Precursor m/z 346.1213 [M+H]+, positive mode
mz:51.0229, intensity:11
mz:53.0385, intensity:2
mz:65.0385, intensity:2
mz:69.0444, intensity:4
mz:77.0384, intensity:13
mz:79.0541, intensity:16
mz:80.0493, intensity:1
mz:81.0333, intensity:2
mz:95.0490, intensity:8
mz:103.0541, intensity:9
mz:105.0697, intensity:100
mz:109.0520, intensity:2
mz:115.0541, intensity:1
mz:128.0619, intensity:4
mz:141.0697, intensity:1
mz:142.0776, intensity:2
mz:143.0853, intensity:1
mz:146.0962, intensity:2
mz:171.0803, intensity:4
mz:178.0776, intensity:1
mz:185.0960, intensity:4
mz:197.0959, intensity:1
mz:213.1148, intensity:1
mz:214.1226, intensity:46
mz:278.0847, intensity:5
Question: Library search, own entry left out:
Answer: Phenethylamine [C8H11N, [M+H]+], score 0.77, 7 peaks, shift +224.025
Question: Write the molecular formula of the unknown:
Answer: C17H19N3O3S
Question: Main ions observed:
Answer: 105.0697 C8H9+, 79.0541 C6H7+, 77.0384 C6H5+
Question: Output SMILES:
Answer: Cc1cccc(CS(=O)(=O)NCC(c2ccco2)n2cccn2)c1
Question: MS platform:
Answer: Orbitrap ID-X, MSn scans merged into one pseudo-MS2
Question: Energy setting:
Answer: merged NCE 15/20/40/60
